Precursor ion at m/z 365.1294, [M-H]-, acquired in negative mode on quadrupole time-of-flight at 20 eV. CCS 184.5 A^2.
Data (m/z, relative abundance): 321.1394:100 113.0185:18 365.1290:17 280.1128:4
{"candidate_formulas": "C16H22N4O4S (+1.4 ppm), C22H17F3N2 (+6.3 ppm), C10H22ClF3N6O3 (-7.4 ppm); 94 CHNOPSFCl formulas within 10 ppm", "formula": "C16H22N4O4S", "fragments": "321.1394 C15H21N4O2S-; 113.0185 C4H5N2S-", "groups": "carboxylic acid; amide; urea; piperidine; pyrrolidine; thiazole", "smiles": "O=C(O)c1csc(CNC(=O)C2CCCN(C(=O)N3CCCC3)C2)n1"}
